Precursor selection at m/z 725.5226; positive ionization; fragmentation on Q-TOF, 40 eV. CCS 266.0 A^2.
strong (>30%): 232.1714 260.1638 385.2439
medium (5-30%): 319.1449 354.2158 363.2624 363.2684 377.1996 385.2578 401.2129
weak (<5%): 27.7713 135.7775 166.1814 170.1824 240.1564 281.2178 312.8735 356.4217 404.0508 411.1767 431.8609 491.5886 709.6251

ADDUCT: [2M+H]+
FORMULA: C21H34N2O3
RDBE: 6
GROUPS: amide, methoxy, pyrrolidine
SMILES: CCC(COC)NC(=O)C1CCCN1C(=O)C12CC3CC(CC(C3)C1)C2
